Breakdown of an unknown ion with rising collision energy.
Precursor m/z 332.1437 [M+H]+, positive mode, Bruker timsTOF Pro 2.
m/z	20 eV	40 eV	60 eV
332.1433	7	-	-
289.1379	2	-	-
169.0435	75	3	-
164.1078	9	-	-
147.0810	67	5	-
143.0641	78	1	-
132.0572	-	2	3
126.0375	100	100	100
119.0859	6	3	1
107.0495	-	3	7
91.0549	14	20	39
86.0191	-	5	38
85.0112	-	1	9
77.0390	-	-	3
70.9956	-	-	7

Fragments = 169.0435 C7H9N2OS+; 147.0810 C10H11O+; 143.0641 C6H11N2S+; 126.0375 C6H8NS+; 91.0549 C7H7+
Formula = C17H21N3O2S
Name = 3-[(4,5-dimethyl-1,3-thiazol-2-yl)methyl]-1-{[2-(prop-2-en-1-yloxy)phenyl]methyl}urea
Smiles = C=CCOc1ccccc1CNC(=O)NCc1nc(C)c(C)s1
